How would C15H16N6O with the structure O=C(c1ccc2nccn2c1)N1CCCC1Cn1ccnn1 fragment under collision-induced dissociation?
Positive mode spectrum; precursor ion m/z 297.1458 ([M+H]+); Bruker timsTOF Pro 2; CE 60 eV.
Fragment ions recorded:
117.0451|0.65
118.0524|0.37
131.0607|0.69
132.0683|1.00
145.0401|0.22
145.0764|0.14
159.0553|0.12
159.0920|0.13
